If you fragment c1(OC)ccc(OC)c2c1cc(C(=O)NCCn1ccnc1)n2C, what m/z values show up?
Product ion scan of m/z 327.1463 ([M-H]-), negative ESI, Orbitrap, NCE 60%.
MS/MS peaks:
w [<5%]	41.9979, 44.9978
m [5-30%]	159.0314, 162.0187
s [>30%]	67.0295, 160.0395
